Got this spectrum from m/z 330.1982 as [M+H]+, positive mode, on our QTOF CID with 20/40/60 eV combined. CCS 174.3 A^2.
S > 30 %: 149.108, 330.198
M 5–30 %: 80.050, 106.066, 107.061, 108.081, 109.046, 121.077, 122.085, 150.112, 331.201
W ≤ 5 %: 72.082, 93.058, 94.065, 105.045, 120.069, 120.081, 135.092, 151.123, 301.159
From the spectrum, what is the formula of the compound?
C19H24FN3O
2D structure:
CCC(c1ccncc1)N(C)C(=O)NC(C)Cc1ccc(F)cc1
Molecule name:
3-[1-(4-fluorophenyl)propan-2-yl]-1-methyl-1-[1-(pyridin-4-yl)propyl]urea
